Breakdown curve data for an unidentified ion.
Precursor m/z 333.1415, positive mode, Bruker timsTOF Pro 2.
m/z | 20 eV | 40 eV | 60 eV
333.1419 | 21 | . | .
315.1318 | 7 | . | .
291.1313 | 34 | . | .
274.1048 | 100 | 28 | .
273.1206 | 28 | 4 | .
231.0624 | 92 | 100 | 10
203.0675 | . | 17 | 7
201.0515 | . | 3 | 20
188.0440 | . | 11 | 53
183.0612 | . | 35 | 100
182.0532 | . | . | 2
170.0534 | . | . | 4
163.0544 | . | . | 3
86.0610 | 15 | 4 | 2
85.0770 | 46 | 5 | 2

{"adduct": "[M+H]+", "fragments": "291.1313 C16H17F2N2O+; 274.1048 C16H14F2NO+; 273.1206 C16H15F2N2+; 231.0624 C14H9F2O+; 203.0675 C13H9F2+; 201.0515 C13H7F2+; 188.0440 C12H6F2+; 86.0610 C4H8NO+", "formula": "C18H18F2N2O2", "smiles": "CC(=O)NCCNC(=O)c1ccc(-c2ccc(F)cc2C)c(F)c1", "name": "N-[2-({2,4'-difluoro-2'-methyl-[1,1'-biphenyl]-4-yl}formamido)ethyl]acetamide"}
